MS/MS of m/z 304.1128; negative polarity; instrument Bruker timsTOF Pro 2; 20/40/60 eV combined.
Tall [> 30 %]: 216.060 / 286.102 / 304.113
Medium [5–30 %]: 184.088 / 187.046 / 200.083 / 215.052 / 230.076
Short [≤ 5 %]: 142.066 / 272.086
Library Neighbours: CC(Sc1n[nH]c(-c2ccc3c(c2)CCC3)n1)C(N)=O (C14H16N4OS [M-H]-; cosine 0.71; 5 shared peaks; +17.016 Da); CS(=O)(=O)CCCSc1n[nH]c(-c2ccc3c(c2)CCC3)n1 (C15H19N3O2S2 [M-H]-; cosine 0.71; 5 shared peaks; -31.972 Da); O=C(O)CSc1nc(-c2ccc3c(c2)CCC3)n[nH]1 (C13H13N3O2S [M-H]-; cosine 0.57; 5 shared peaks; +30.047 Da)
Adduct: [M-H]-
Candidate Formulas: C15H19N3O2S (+0.9 ppm), C8H19N9S2 (-1.3 ppm), C10H20ClN7S (+3.7 ppm), C9H22Cl2FN5O (+5.0 ppm); 39 CHNOPSFCl formulas within 10 ppm
Formula: C15H19N3O2S
Fragments: 286.102 C15H16N3OS-, 230.076 C12H12N3S-, 216.060 C11H10N3S-
Smiles: COCC(O)CSc1n[nH]c(-c2ccc3c(c2)CCC3)n1
